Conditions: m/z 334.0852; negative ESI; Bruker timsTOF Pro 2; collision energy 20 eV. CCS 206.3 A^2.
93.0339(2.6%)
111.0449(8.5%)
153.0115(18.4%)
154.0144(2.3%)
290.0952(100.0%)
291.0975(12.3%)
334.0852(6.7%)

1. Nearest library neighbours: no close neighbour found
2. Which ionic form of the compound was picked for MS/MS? [M-H]-
3. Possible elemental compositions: C17H18ClNO4 (+0.1 ppm), C16H10FN7O (-1.8 ppm), C15H23ClFNS2 (-5.9 ppm), C16H15F2N3OS (+6.2 ppm), C7H17Cl2F2N9 (-8.1 ppm); 80 CHNOPSFCl formulas within 10 ppm
4. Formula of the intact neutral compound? C17H18ClNO4
5. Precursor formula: C17H17ClNO4-
6. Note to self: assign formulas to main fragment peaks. 290.0952 C16H17ClNO2-; 153.0115 C8H6ClO-; 111.0449 C6H7O2-
7. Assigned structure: CC(c1ccc(C(=O)O)o1)N1CCOC(c2ccc(Cl)cc2)C1
